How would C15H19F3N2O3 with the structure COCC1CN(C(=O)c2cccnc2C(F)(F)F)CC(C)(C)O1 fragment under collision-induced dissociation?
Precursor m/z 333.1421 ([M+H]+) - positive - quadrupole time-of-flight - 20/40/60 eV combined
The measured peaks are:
71.0501 5 C4H7O+
76.0187 2 C5H2N+
84.0817 8 C5H10N+
96.0249 24
110.0972 3 C7H12N+
146.0217 91 C6H3F3N+
174.0168 100 C7H3F3NO+
229.0591 2 C10H8F3N2O+
261.0851 7 C11H12F3N2O2+
301.1163 27 C14H16F3N2O2+
315.1320 16 C15H18F3N2O2+
333.1426 92 C15H20F3N2O3+
